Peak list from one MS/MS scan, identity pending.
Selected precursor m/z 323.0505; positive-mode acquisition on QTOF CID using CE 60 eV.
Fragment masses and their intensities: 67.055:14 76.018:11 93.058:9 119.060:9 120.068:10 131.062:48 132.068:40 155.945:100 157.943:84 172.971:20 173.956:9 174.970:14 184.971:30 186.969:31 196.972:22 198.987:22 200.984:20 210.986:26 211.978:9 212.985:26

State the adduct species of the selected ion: [M+H]+
Which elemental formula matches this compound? C13H15BrN4O
Structure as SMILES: Cc1noc(C2CCCN(c3cc(Br)ccn3)C2)n1
